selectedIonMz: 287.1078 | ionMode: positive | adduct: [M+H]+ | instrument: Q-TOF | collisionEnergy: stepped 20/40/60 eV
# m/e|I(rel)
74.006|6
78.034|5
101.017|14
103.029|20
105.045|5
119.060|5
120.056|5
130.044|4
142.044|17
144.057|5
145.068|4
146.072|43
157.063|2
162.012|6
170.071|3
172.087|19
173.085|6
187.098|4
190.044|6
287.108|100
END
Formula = C13H14N6S
Smiles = Cc1nsc(N2CCN(c3ncccc3C#N)CC2)n1
